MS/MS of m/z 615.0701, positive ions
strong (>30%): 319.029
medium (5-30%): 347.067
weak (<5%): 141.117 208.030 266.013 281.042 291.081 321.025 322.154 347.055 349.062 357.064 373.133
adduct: [2M+Na]+
neutral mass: 296.0402
formula: C11H12N4O2S2
instrument: Bruker timsTOF Pro 2
collision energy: 20/40/60 eV combined
ccs: 234.5
